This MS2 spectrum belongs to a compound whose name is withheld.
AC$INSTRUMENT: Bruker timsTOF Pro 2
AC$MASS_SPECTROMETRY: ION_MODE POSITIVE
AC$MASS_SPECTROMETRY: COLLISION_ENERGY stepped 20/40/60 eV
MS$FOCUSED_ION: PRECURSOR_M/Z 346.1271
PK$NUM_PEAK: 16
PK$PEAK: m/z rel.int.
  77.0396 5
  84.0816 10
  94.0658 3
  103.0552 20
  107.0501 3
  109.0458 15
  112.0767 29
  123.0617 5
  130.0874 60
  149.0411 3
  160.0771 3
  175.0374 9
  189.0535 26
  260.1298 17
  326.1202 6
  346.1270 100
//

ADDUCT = [M+H]+
NEUTRAL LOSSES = FH (hydrogen fluoride) to 326.1202
FORMULA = C16H18F3NO4
GROUPS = carboxylic acid; amide; benzene ring; piperidine; trifluoromethyl
SMILES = C1CN(C(=O)CCc2ccccc2OC(F)(F)F)CCC1C(=O)O
